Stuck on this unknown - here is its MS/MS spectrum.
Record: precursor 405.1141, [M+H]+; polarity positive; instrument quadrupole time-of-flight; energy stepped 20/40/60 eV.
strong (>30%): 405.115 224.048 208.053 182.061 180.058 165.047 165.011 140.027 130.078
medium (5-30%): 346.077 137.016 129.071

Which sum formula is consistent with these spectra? C21H22Cl2N2O2. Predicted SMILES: CC(=O)NC(CC(=O)N1CCCC1c1ccc(Cl)cc1)c1ccc(Cl)cc1.
